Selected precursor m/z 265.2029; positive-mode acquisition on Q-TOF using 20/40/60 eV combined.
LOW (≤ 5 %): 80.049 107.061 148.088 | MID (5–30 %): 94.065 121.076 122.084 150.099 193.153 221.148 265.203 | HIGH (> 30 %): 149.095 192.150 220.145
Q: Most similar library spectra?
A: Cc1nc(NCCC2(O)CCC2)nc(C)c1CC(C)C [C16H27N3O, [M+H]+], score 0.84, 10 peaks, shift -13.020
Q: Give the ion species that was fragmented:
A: [M+H]+
Q: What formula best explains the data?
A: C14H24N4O
Q: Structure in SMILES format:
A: N(CC)C(=O)CNc1nc(C)c(CC(C)C)c(C)n1
